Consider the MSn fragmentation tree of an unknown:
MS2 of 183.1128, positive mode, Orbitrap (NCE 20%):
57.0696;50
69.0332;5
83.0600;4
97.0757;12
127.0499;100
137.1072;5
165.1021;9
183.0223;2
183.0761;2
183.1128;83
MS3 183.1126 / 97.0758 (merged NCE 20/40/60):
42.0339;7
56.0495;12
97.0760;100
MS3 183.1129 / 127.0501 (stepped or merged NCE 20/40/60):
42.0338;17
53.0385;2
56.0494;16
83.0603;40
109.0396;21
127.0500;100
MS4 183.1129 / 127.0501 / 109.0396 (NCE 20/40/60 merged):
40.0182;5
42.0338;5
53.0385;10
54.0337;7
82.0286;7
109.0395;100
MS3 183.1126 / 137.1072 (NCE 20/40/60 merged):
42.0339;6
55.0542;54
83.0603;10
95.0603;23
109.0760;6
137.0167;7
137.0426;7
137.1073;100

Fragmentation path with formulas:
C9H15N2O2+, minus C4H6O2 gives C5H9N2+
C9H15N2O2+, minus C4H8 gives C5H7N2O2+, minus H2O gives C5H5N2O+
C9H15N2O2+, minus CH2O2 gives C8H13N2+
Which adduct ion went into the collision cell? [M+H]+
Elemental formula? C9H14N2O2
Annotated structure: Cc1c(C(=O)O)cnn1CC(C)C
